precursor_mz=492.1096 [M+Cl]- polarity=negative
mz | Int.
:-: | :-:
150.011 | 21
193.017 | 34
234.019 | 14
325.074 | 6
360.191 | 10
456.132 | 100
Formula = C23H24ClN3O5
Precursor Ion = C23H24Cl2N3O5-
Class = Indolecarboxylic acids and derivatives
Groups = amide; alcohol; benzene ring; indole; pyrrolidine; aryl chloride
Smiles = O=C(NC(Cc1ccccc1)C(O)C(=O)N1CC(O)C(O)C1)c1cc2cc(Cl)ccc2[nH]1
Name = Ingliforib
Instrument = Orbitrap ID-X, MSn scans merged into one pseudo-MS2
Collision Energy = merged NCE 15/20/40/60
